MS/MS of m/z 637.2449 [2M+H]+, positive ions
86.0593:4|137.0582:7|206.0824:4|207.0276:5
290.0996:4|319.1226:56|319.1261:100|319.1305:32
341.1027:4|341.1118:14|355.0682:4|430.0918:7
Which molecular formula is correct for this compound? C14H17F3N2O3. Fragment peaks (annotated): 319.1261 C14H18F3N2O3+; 290.0996 C13H15F3NO3+; 86.0593 C4H8NO+. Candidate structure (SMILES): CN(Cc1ccccc1OC(F)(F)F)C(=O)C1CNCCO1. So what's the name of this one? N-methyl-N-{[2-(trifluoromethoxy)phenyl]methyl}morpholine-2-carboxamide. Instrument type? Bruker timsTOF Pro 2. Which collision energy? 40 eV.
